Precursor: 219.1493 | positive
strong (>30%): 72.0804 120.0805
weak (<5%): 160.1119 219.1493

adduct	[M+H]+
neutral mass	218.1419
formula	C13H18N2O
smiles	CN1C(=O)C(Cc2ccccc2)NC1(C)C
instrument	Orbitrap ID-X
collision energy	NCE 30
